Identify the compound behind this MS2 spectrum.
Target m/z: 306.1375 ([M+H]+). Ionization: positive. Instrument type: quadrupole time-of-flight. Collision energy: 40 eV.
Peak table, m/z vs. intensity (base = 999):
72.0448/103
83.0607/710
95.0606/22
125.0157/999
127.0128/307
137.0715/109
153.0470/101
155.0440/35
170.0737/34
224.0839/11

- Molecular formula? C16H20ClN3O
- Name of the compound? N-[1-(3-chlorophenyl)propan-2-yl]-3-(4-methyl-1H-pyrazol-1-yl)propanamide
- In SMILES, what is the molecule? Cc1cnn(CCC(=O)NC(C)Cc2cccc(Cl)c2)c1
